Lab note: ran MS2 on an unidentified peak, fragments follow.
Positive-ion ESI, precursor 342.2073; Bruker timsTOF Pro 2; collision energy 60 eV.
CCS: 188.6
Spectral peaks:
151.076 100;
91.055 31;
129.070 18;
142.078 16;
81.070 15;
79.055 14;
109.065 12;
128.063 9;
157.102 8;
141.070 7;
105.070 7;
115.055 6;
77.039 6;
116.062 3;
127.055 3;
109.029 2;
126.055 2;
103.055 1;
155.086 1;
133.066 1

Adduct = [M+H]+
Formula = C21H27NO3
Groups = amide; alcohol; furan
Smiles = Cc1oc(C(C)C)cc1C(=O)NCC1(O)C2C3CC4C5C3CC2C5C41
